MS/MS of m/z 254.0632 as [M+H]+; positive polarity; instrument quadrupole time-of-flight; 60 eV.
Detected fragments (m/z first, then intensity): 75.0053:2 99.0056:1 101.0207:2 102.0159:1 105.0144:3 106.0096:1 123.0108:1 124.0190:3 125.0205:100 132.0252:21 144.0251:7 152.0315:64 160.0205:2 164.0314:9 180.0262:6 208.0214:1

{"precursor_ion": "C12H10F2NO3+", "fragments": "180.0262 C9H4F2NO+; 164.0314 C9H4F2N+; 152.0315 C8H4F2N+", "formula": "C12H9F2NO3", "smiles": "c1(F)cc(F)c2ncc(C(=O)OCC)c(O)c2c1"}
